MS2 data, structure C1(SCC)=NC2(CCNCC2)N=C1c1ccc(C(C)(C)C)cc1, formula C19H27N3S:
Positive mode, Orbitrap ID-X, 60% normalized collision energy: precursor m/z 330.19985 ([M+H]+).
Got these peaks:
large (30-100%): 227.15410 [C15H19N2+],268.18051 [C17H22N3+] | medium (5-30%): 57.06976 [C4H9+],82.06493 [C5H8N+],160.11187 [C11H14N+],183.09149 [C12H11N2+],212.11818 [C13H14N3+],246.11824 [C14H18N2S+],259.12610 [C15H19N2S+],269.18844 [C17H23N3+],272.14472 | small (0-5%): 56.04938 [C3H6N+],171.09151,225.13837 [C15H17N2+],231.09497 [C13H15N2S+],239.15398 [C16H19N2+],240.16154 [C16H20N2+],241.16952 [C16H21N2+],254.16481 [C16H20N3+],258.11826 [C15H18N2S+]
